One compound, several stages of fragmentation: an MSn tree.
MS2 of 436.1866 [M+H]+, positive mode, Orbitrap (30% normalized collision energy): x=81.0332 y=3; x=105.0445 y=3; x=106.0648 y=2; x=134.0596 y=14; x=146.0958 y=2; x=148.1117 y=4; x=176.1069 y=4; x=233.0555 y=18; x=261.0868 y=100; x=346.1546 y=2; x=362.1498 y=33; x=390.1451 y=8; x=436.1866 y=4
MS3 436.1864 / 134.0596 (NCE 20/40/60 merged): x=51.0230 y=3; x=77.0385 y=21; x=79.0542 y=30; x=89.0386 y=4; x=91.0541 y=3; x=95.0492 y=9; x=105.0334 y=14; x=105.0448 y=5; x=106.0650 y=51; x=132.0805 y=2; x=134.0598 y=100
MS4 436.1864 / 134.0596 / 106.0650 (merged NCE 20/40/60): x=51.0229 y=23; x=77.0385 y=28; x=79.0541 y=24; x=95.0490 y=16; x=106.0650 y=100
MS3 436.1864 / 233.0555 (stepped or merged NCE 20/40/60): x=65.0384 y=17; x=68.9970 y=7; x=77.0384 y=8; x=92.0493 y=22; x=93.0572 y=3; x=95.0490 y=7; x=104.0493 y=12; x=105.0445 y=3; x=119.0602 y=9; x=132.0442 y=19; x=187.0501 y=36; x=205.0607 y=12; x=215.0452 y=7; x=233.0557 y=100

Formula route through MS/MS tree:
C24H26N3O5+, minus C16H18N2O4 gives C8H8NO+, minus CO gives C7H8N+
C24H26N3O5+, minus C13H17NO gives C11H9N2O4+
What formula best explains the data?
C24H25N3O5
SMILES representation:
CCOC(=O)c1nn(-c2ccccc2)c(=O)cc1OCC(=O)Nc1ccc(C(C)C)cc1
